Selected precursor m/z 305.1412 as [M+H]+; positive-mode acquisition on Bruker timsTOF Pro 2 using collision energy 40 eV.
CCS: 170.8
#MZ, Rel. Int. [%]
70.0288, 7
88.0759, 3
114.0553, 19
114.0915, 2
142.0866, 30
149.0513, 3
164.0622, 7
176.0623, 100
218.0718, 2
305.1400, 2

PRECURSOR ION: C15H18FN4O2+
FORMULA: C15H17FN4O2
SMILES: O=C(CCNc1ncnc2cccc(F)c12)N1CCOCC1
